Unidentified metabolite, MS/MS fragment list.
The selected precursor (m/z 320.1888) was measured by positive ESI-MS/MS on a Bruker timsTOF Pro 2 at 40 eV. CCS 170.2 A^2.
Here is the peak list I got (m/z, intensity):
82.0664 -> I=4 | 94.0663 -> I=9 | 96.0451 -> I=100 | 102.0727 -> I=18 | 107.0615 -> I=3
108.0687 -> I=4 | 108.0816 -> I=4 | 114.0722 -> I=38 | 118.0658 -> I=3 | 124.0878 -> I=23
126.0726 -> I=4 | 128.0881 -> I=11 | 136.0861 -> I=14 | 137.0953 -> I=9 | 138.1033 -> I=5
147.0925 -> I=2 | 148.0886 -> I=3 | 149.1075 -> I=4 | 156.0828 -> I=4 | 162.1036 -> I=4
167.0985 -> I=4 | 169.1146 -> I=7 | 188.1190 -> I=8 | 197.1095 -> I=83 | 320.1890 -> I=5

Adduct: [M+H]+
Formula: C16H22FN5O
Smiles: Cc1cc(CN2CC(F)CC2CNc2nc(C)ncc2C)on1
